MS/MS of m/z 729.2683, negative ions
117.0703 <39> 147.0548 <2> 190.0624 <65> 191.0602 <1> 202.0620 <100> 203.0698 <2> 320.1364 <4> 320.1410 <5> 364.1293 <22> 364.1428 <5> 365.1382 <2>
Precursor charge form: [2M-H]-. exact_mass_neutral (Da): 365.1376. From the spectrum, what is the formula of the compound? C20H19N3O4. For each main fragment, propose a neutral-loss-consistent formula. 364.1293 C20H18N3O4-, 320.1410 C19H18N3O2-, 202.0620 C10H8N3O2-, 190.0624 C9H8N3O2-, 117.0703 C9H9-. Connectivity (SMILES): Cn1c(=O)[nH]c2ccc(C(=O)N3CC(C(=O)O)C(c4ccccc4)C3)cc21. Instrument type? Bruker timsTOF Pro 2. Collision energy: 60 eV. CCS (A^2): 259.0.
